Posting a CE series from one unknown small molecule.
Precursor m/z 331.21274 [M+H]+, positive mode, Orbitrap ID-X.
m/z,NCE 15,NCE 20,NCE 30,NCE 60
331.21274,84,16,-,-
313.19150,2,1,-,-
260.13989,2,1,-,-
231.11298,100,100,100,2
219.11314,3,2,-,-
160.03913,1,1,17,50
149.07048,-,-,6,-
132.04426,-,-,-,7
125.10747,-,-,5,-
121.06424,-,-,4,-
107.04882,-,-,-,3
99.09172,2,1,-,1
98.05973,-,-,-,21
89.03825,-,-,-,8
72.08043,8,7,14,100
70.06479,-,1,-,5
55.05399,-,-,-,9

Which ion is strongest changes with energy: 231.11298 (C13H15N2O2+) at the low end, 72.08043 (C4H10N+) at the high end.
Peak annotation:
231.11298 C13H15N2O2+; 160.03913 C9H6NO2+; 98.05973 C5H8NO+; 72.08043 C4H10N+
MolecularFormula:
C18H26N4O2
Elucidated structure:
CN1CCN(C(=O)c2ccc(CNC(=O)N3CCCC3)cc2)CC1
